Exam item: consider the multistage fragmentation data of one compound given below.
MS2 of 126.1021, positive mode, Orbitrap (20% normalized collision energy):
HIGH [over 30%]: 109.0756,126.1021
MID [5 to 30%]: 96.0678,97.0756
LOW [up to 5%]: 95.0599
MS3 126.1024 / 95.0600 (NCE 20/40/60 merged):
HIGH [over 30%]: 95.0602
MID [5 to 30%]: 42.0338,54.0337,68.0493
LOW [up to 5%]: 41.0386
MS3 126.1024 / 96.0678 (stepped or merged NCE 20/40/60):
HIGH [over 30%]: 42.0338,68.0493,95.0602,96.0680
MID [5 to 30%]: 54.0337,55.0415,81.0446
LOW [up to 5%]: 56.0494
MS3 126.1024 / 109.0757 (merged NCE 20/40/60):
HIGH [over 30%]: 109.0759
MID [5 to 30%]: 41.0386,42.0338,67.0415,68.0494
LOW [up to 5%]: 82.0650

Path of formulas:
C6H12N3+, minus CH5N gives C5H7N2+
C6H12N3+, minus CH4N gives C5H8N2+
C6H12N3+, minus H3N gives C6H9N2+
What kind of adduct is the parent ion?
[M+H]+
Determine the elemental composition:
C6H11N3
Molecule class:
Organoheterocyclic compounds > Azoles
Report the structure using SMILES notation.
Cn1cncc1CCN
Common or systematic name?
3-Methylhistamine
